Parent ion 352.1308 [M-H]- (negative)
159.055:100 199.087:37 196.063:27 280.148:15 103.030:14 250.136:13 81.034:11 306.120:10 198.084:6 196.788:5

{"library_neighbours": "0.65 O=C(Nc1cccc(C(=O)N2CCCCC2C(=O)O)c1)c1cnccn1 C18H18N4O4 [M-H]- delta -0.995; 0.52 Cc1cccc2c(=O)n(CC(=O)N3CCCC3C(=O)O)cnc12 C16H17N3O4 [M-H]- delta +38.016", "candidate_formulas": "C19H19N3O4 (+1.5 ppm), C16H26ClF2NOS (-3.1 ppm), C13H28N3O2PS2 (+5.7 ppm), C16H29Cl2NOS (+9.6 ppm); 66 CHNOPSFCl formulas within 10 ppm", "formula": "C19H19N3O4", "rdbe": "12", "smiles": "c1cc(NC(=O)c2ccccn2)cc(C(=O)N2CCCCC2C(=O)O)c1", "name": "1-[3-(pyridine-2-amido)benzoyl]piperidine-2-carboxylic acid", "instrument": "Bruker timsTOF Pro 2", "collision_energy": "60 eV", "ccs": "195.4"}
